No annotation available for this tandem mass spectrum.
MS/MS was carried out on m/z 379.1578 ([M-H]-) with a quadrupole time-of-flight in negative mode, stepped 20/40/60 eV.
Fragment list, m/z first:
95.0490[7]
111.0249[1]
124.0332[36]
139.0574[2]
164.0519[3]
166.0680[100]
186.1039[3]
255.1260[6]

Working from [M-H]-: M = 379.1578 + 1.0073 = 380.1651 Da.
There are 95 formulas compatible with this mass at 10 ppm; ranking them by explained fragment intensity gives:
C21H21FN4O2 +0.6 ppm, 100%
C22H25N2O2P -0.8 ppm, 100%
C20H28O5S -1.8 ppm, 100%
Both C21H21FN4O2 and C20H28O5S annotate the same product ions, yet the formula is C21H21FN4O2 (+0.6 ppm, RDBE 13).
Sub-formulas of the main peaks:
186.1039 C11H12N3-, loss of C10H8FNO2
166.0680 C9H9FNO-, loss of C12H11N3O
Fragment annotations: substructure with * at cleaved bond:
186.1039 *Nc1cc(C)n(Cc2ccccc2)n1
166.0680 *N1CCOc2ccc(F)cc2C1
Taken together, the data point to Cc1cc(NC(=O)N2CCOc3ccc(F)cc3C2)nn1Cc1ccccc1 (C21H21FN4O2).
